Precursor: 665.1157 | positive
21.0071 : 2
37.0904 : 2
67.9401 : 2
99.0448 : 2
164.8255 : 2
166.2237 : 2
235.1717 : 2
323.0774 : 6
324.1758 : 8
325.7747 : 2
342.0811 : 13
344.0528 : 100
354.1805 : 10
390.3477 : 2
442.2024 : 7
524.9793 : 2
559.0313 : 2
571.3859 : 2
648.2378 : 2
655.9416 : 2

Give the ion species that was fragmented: [2M+Na]+
Predicted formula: C13H14F3NO3S
Report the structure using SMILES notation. Cc1ccc(CC(=O)N2CCC(C(=O)O)(C(F)(F)F)C2)s1
Instrument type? Bruker timsTOF Pro 2
Collision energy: stepped 20/40/60 eV
CCS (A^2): 223.6
